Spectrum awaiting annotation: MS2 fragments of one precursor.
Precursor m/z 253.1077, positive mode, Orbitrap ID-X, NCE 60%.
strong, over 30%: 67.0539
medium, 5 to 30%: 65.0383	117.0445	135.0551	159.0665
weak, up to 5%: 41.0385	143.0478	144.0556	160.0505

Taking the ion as [M+H]+, the neutral mass is 253.1077 - 1.0073 = 252.1004 Da.
Of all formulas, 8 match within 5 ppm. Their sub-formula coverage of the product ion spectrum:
C14H20S2 -0.9 ppm, 69%
C9H12F4N4 +2.4 ppm, 70%
C14H12N4O -2.7 ppm, 100%
C7H9FN10 +3.4 ppm, 83%
C6H14ClFN8 -3.9 ppm, 99%
Coverage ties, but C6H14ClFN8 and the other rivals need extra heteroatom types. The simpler C14H12N4O is right (-2.7 ppm; RDBE 11).
My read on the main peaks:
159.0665 C8H7N4+, loss of C6H6O
135.0551 C7H7N2O+, loss of C7H6N2
117.0445 C7H5N2+, loss of C7H8N2O
67.0539 C5H7+, loss of C9H6N4O
65.0383 C5H5+, loss of C9H8N4O
41.0385 C3H5+, loss of C11H8N4O
Fragment-to-structure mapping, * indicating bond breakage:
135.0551 *c1noc(C2CC=CC2)n1
117.0445 *c1nccc2[nH]ccc12
67.0539 *C1CC=CC1
65.0383 *C1CC=CC1
Assigned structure C1=CCC(c2nc(-c3nccc4[nH]ccc34)no2)C1; molecular formula C14H12N4O.
